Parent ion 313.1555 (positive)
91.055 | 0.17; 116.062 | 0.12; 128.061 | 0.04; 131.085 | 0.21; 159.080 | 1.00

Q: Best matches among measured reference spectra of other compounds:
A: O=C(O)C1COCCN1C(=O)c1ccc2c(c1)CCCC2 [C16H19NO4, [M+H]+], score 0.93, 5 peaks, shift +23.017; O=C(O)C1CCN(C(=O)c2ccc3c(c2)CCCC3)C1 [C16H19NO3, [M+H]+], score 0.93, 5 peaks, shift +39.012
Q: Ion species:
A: [M+H]+
Q: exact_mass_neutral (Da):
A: 312.1474
Q: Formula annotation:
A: C18H20N2O3
Q: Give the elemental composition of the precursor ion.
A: C18H21N2O3+
Q: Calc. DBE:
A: 10
Q: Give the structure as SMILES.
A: c1cc(C(=O)NCC(=O)NCc2ccco2)cc2c1CCCC2
Q: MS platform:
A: Bruker timsTOF Pro 2
Q: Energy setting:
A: 40 eV
Q: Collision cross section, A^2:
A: 255.2
